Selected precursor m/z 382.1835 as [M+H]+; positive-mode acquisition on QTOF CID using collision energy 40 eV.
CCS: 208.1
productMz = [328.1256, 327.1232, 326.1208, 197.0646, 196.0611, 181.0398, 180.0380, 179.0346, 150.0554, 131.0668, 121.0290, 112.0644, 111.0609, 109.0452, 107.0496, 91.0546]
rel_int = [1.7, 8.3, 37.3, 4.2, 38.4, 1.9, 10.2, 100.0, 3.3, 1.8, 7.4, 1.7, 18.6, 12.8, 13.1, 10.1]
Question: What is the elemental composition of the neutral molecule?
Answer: C20H25F2NO4
Question: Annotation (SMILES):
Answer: CC(C)(C)OC(=O)COc1ccc(C(=O)NC2CC3(C2)CC(F)(F)C3)cc1
Question: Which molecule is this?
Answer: tert-butyl 2-[4-({6,6-difluorospiro[3.3]heptan-2-yl}carbamoyl)phenoxy]acetate
